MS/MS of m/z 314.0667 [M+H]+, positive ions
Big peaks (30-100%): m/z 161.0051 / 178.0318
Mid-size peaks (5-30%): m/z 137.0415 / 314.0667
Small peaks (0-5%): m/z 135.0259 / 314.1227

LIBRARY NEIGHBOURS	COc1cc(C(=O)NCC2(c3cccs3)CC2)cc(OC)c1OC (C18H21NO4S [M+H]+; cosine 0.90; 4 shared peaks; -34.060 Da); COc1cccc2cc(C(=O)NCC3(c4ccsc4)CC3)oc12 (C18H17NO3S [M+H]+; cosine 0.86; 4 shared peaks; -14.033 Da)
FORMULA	C17H15NOS2
SMILES	c1cccc2sc(C(=O)NCC3(c4ccsc4)CC3)cc12
INSTRUMENT	Orbitrap ID-X
COLLISION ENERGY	NCE 20%
